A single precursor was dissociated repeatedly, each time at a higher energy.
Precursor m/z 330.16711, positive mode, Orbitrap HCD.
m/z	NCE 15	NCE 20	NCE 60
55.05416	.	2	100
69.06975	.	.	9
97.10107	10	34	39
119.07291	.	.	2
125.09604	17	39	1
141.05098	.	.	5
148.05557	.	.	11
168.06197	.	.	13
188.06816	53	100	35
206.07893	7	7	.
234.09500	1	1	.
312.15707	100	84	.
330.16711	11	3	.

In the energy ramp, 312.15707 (C17H21F3NO+) starts as the base peak and 55.05416 (C4H7+) ends as it.
In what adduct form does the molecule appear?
[M+H]+
Provide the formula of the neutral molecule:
C17H22F3NO2
Q: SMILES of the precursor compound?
O=C(CC1CCCCC1)NCC(O)c1ccc(C(F)(F)F)cc1
